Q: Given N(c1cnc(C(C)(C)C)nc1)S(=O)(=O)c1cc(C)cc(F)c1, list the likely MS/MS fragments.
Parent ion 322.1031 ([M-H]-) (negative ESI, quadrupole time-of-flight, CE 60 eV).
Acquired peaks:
89.0401,21 [C7H5-] / 105.0341,3 / 107.0607,2 /
109.0464,100 [C7H6F-] / 125.0407,20 / 132.0573,7 [C7H6N3-] /
133.0642,4 / 134.0729,51 / 135.0804,54 /
148.0566,9 / 148.0881,6 [C8H10N3-] / 150.1042,91 [C8H12N3-] /
173.0082,36 [C7H6FO2S-] / 215.0985,6 / 222.1049,8 /
228.0909,2 / 240.0952,34 / 242.1108,77 /
306.0730,37 [C14H13FN3O2S-]
Collision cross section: 177.6
